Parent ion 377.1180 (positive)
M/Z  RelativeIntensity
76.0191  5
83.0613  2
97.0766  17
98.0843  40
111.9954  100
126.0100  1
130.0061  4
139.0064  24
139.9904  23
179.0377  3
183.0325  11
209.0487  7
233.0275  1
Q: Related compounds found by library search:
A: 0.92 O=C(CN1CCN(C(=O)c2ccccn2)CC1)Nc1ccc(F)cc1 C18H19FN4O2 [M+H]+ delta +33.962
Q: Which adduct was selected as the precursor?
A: [M+H]+
Q: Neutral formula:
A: C18H18ClFN4O2
Q: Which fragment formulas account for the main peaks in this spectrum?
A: 111.9954 C5H3ClN+, 98.0843 C5H10N2+, 97.0766 C5H9N2+
Q: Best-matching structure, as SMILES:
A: O=C(CN1CCN(C(=O)c2ccc(Cl)cn2)CC1)Nc1ccc(F)cc1
Q: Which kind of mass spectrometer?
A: Bruker timsTOF Pro 2
Q: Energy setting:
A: 60 eV
Q: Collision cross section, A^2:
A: 194.7
